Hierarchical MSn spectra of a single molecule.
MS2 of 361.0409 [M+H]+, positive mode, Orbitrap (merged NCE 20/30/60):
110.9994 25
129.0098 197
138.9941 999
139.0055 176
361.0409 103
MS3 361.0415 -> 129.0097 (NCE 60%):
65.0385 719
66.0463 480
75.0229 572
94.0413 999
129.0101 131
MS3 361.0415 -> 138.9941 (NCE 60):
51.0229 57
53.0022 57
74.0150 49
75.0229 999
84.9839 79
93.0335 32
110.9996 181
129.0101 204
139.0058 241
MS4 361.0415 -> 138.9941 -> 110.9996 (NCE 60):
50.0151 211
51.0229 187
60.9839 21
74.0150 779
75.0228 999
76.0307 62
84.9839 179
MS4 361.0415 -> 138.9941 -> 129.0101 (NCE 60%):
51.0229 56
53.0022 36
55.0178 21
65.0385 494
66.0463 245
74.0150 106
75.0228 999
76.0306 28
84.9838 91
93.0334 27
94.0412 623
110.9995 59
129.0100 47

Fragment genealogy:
C17H14ClN2O3S+ -(C10H10N2O2S)-> C7H4ClO+ -(CO)-> C6H4Cl+
State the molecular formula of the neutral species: C17H13ClN2O3S. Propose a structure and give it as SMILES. CSc1nc2cc3c(cc2n1C(=O)c1cccc(Cl)c1)OCCO3.
